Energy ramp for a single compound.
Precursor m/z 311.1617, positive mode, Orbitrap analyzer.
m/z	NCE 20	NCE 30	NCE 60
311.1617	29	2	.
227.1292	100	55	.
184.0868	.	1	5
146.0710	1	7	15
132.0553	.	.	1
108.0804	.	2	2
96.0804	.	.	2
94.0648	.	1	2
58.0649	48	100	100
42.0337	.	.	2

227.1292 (C13H15N4+) rules the low-energy spectrum, and 58.0649 (C3H8N+) rules the high-energy one.
Question: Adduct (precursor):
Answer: [M+H]+
Question: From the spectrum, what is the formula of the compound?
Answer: C16H18N6O
Question: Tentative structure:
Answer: C1C2CN(Cc3nnc(C)o3)CC2CN1c1ccc(C#N)cn1
